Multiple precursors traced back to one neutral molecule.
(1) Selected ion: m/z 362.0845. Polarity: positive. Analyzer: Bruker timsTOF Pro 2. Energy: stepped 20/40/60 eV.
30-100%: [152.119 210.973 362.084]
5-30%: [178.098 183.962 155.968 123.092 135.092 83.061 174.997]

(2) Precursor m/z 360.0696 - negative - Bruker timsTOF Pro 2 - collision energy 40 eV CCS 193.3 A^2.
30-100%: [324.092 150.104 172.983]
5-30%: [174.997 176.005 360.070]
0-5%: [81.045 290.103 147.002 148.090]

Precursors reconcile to 361.0772 from 362.0845 as [M+H]+, 361.0769 from 360.0696 as [M-H]-.
1. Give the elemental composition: C16H16ClN5OS
2. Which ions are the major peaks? from the [M+H]+ precursor, 210.973 C8H4ClN2OS+, 152.119 C8H14N3+, 135.092 C8H11N2+, 123.092 C7H11N2+, 83.061 C4H7N2+
3. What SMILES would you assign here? c1(-c2n[nH]cc2C(=O)N2CCCC(c3ccn[nH]3)C2)ccc(Cl)s1
4. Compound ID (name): 1-[3-(5-chlorothiophen-2-yl)-1H-pyrazole-4-carbonyl]-3-(1H-pyrazol-5-yl)piperidine
